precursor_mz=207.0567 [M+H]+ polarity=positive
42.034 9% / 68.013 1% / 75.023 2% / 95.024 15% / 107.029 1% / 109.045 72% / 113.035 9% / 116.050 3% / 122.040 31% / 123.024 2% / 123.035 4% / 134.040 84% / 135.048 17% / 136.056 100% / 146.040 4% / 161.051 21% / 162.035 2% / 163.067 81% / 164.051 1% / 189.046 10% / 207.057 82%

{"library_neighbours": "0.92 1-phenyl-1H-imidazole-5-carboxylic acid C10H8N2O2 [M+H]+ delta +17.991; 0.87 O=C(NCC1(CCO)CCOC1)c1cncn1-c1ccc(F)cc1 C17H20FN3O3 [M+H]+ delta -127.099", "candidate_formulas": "C11H11O2P (-1.2 ppm), C10H7FN2O2 (+1.3 ppm), C7H8F2N2O3 (-4.2 ppm), C7H11ClF4 (+4.3 ppm); 6 CHNOPSFCl formulas within 5 ppm", "formula": "C10H7FN2O2", "rdbe": "8", "smiles": "O=C(O)c1cncn1-c1ccc(F)cc1", "name": "1-(4-fluorophenyl)-1H-imidazole-5-carboxylic acid", "instrument": "Orbitrap ID-X", "collision_energy": "NCE 45"}
